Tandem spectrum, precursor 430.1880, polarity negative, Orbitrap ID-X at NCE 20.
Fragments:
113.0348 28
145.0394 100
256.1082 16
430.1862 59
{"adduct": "[M-H]-", "precursor_ion": "C24H24N5O3-", "formula": "C24H25N5O3", "rdbe": "15", "smiles": "CC(NC(=O)C(C)n1cnc2ccccc2c1=O)C(=O)NCCc1c[nH]c2ccccc12"}
